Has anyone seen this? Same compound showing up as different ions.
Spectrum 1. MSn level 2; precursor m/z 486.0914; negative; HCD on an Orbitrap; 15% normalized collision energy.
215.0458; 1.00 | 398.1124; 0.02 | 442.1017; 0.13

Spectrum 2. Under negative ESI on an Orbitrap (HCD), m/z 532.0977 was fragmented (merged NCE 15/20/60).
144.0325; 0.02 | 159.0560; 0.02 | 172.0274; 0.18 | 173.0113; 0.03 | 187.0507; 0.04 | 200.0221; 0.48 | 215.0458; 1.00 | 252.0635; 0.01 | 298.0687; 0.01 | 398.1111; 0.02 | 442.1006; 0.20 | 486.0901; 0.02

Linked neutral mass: 487.0987 from 486.0914 as [M-H]-, 487.0995 from 532.0977 as [M+HCOO]-
Q: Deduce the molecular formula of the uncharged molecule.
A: C23H16F3N3O6
Q: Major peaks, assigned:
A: from the [M+HCOO]- precursor, 442.1006 C22H15F3N3O4-
Q: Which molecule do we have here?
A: Fulacimstat
Q: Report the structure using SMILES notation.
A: Cn1c(=O)oc2cc(-n3cc(C(=O)O)c(=O)n(C4CCc5c4cccc5C(F)(F)F)c3=O)ccc21
